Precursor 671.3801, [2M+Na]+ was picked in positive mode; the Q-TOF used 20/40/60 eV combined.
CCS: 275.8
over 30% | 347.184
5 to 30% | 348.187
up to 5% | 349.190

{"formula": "C19H24N4O", "fragments": "347.184 C19H24N4NaO+", "rdbe": "10"}
